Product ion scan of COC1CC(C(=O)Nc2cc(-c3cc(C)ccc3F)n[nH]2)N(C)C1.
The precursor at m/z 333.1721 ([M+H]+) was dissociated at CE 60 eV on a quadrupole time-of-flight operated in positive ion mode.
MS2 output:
strong, above 30% of base peak: 82.066
medium, 5-30%: 67.043; 114.092
weak, below 5%: 80.051
